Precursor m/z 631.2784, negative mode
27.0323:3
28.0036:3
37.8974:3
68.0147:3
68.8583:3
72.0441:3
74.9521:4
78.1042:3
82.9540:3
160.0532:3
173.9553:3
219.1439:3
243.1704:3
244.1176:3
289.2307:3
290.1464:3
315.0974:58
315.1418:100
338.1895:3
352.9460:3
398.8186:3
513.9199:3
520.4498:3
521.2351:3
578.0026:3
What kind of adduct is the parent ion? [2M-H]-
Calc. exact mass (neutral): 316.1423
Suggest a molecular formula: C17H20N2O4
Peak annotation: 68.0147 C3H2NO-
Inferred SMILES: CC(=O)N1CCc2cc(C(=O)N3CCC(C)(C(=O)O)C3)ccc21
Putative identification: 1-(1-acetyl-2,3-dihydro-1H-indole-5-carbonyl)-3-methylpyrrolidine-3-carboxylic acid
Instrument: Bruker timsTOF Pro 2
Which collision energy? stepped 20/40/60 eV
CCS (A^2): 287.1
